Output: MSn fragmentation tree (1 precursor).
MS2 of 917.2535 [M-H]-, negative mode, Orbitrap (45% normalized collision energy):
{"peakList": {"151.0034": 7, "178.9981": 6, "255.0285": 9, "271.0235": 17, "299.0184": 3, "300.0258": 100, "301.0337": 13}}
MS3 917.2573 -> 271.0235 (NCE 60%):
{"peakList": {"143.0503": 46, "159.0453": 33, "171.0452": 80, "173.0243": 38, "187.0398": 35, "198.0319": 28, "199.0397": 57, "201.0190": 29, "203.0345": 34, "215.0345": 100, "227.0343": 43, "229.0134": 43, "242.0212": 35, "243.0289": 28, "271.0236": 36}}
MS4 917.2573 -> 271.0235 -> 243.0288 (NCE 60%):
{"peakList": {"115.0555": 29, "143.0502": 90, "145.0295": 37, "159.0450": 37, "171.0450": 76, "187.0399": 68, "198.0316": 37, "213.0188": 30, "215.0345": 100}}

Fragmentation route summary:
C39H49O25- -(C25H42O19)-> C14H7O6- -(CO)-> C13H7O5-
Q: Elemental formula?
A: C39H50O25
Q: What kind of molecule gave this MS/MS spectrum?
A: Phenylpropanoids and polyketides > Flavonoids > Flavonoid glycosides
Q: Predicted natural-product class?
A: Shikimates and Phenylpropanoids / Flavonoids
Q: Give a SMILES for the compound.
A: CC1OC(OCC2OC(Oc3c(-c4ccc(O)c(O)c4)oc4cc(O)cc(O)c4c3=O)C(OC3OC(C)C(O)C(OC4OC(CO)C(O)C(O)C4O)C3O)C(O)C2O)C(O)C(O)C1O
